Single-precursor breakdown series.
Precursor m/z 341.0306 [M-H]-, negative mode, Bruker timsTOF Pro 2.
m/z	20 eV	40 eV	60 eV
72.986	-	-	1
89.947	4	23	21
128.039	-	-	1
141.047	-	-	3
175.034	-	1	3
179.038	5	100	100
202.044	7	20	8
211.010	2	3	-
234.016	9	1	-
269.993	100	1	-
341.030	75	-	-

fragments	269.993 C10H9ClN3S2-; 202.044 C10H8N3S-
formula	C13H15ClN4OS2
smiles	Cc1cc(C)c(Nc2nnc(SCCC(N)=O)s2)c(Cl)c1
